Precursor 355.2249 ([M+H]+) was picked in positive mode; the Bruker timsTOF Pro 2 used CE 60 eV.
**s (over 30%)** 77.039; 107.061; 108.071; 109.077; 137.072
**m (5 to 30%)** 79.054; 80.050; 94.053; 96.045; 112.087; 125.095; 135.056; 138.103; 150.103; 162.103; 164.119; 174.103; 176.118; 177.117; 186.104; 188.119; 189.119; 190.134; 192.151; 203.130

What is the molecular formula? C19H26N6O
Give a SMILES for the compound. Cc1cc(C(=O)N2CC(c3nc(C(C)C)n[nH]3)C(C3CC3)C2)c(C)nn1
